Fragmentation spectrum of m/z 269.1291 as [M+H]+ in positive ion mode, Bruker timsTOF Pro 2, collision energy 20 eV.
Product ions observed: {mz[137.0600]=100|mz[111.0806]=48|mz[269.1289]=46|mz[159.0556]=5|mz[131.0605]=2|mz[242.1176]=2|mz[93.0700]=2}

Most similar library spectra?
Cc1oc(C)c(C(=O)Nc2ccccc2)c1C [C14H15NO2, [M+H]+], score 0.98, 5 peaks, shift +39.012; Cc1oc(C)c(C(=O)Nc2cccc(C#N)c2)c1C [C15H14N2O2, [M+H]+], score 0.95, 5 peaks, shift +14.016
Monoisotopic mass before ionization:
268.1212
Candidate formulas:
C8H18ClFN6O (+1.3 ppm), C16H16N2O2 (+2.4 ppm), C14H21O3P (-3.8 ppm); 19 CHNOPSFCl formulas within 10 ppm
Provide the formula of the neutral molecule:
C16H16N2O2
What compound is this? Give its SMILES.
Cc1oc(C)c(C(=O)Nc2ccc(CC#N)cc2)c1C
Compound:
N-[4-(cyanomethyl)phenyl]-2,4,5-trimethylfuran-3-carboxamide
